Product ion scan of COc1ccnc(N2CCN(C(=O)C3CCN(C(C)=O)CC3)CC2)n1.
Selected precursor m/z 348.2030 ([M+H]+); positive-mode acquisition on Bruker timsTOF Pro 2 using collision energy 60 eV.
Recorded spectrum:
m/z 84.081 (1000) <C5H10N+> / 112.076 (534) <C6H10NO+> / 152.082 (520) <C7H10N3O+> / 94.065 (180) <C6H8N+> / 109.040 (91) <C5H5N2O+> / 95.061 (79) <C5H7N2+> / 126.092 (62) <C7H12NO+> / 178.097 (50) <C9H12N3O+> / 83.060 (42) <C4H7N2+> / 96.045 (40) <C5H6NO+> / 126.066 (39) <C5H8N3O+> / 68.049 (38) <C4H6N+> / 124.088 (34) <C6H10N3+> / 72.045 (33) <C3H6NO+> / 195.125 (32) <C9H15N4O+> / 67.054 (31) <C5H7+> / 77.039 (29) <C6H5+> / 137.058 (28) <C8H9O2+> / 82.065 (26) <C5H8N+> / 84.045 (20) <C4H6NO+>
